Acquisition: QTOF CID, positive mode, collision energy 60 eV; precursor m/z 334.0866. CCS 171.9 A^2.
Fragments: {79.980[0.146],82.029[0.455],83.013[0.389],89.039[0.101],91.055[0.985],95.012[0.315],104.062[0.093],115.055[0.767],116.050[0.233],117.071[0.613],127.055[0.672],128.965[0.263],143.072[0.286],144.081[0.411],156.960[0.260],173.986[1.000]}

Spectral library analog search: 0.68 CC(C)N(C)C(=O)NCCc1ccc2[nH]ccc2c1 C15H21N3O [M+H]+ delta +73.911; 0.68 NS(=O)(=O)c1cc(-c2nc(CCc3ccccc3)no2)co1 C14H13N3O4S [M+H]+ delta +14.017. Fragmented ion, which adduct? [M+H]+. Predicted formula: C15H15N3O4S. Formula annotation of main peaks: 128.965 C4HO3S+; 117.071 C9H9+; 91.055 C7H7+; 82.029 C4H4NO+; 79.980 H2NO2S+. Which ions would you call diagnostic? 91.055 = benzyl/tropylium. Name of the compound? 4-[3-(3-phenylpropyl)-1,2,4-oxadiazol-5-yl]furan-2-sulfonamide. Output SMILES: NS(=O)(=O)c1cc(-c2nc(CCCc3ccccc3)no2)co1.
